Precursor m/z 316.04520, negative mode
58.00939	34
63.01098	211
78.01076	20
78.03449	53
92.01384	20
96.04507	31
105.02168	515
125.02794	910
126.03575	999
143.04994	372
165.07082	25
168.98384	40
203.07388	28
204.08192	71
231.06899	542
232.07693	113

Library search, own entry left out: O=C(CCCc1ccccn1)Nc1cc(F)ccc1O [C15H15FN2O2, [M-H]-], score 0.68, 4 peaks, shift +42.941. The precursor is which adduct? [M-H]-. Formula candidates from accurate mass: C10H11F4NO6 (+0.7 ppm), C16H12FNO3S (+0.9 ppm), C9H12FN7OS2 (-1.3 ppm), C12H11N7S2 (+2.3 ppm), C10H13FN5O2PS (+4.2 ppm); 33 CHNOPSFCl formulas within 5 ppm. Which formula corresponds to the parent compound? C16H12FNO3S. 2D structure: O=S(=O)(Nc1cccc(O)c1F)c1cccc2ccccc12. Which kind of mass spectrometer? Orbitrap ID-X. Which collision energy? NCE 60%.
